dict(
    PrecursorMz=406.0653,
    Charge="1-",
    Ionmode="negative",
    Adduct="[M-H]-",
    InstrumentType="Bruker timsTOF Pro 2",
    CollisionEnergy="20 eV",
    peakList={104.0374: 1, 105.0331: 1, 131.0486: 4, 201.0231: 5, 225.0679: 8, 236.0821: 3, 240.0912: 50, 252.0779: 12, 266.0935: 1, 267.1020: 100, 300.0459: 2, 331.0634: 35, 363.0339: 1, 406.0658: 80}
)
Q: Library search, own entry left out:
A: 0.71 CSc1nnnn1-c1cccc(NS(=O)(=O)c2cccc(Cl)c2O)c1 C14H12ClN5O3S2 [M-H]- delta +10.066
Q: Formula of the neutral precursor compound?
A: C16H17N5O4S2
Q: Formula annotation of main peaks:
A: 201.0231 C8H9O4S-
Q: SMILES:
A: COc1ccc(OC)c(S(=O)(=O)Nc2cccc(-n3nnnc3SC)c2)c1
